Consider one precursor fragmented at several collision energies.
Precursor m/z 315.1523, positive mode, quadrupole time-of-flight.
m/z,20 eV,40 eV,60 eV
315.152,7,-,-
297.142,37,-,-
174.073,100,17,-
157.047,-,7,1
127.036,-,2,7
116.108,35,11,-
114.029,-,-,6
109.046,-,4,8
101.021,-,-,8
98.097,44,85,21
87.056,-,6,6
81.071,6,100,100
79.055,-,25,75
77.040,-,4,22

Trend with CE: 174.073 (C8H10F2NO+) dominant early, 81.071 (C6H9+) dominant late.
{"adduct": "[M+H]+", "fragments": "297.142 C15H19F2N2O2+, 174.073 C8H10F2NO+, 116.108 C6H14NO+, 98.097 C6H12N+, 81.071 C6H9+", "formula": "C15H20F2N2O3", "smiles": "O=C(NCCOc1ccc(F)cc1F)NCC1CCCC1O"}
